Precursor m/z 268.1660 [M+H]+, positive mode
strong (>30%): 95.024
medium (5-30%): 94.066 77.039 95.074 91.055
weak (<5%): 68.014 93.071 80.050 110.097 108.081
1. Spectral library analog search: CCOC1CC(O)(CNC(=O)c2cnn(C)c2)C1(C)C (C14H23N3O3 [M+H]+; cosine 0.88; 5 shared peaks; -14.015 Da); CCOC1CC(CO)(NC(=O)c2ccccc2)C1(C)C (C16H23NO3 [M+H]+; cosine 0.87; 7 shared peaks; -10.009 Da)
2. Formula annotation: C13H21N3O3
3. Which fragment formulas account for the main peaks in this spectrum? 95.074 C6H9N+; 95.024 C4H3N2O+; 94.066 C6H8N+; 93.071 C7H9+; 91.055 C7H7+; 80.050 C5H6N+; 77.039 C6H5+; 68.014 C3H2NO+
4. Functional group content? amide; alcohol; pyrazole
5. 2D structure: C(=O)(NCC1(O)CC(OCC)C1(C)C)c1cn[nH]c1
6. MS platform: Bruker timsTOF Pro 2
7. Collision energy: 60 eV
8. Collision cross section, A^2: 164.1
